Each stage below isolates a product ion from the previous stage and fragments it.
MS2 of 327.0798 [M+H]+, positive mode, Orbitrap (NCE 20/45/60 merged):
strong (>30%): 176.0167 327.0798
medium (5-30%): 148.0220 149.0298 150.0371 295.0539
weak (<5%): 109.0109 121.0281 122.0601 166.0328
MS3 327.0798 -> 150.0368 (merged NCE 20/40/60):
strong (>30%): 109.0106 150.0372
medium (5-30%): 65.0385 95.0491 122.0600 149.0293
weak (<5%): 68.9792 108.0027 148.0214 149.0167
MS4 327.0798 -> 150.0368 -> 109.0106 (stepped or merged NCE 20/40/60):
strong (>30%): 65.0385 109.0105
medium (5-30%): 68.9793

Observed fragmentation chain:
C17H15N2O3S+ -(C9H7NO3)-> C8H8NS+ -(C2H3N)-> C6H5S+
Give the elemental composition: C17H14N2O3S. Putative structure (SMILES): COC(=O)c1ccc(NC(=O)c2ccc3nc(C)sc3c2)cc1.
